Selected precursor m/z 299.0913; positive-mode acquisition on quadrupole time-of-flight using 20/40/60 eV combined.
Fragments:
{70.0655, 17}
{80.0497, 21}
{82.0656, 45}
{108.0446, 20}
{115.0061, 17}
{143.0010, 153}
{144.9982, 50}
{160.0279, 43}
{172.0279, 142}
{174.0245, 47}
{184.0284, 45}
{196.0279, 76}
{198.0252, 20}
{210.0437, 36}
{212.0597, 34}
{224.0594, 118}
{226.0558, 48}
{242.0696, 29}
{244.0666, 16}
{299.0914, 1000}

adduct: [M+H]+
precursor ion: C12H16ClN4O3+
formula: C12H15ClN4O3
rdbe: 7
smiles: COc1ncc(Cl)c(N2CCC3OCC(=O)NC3C2)n1
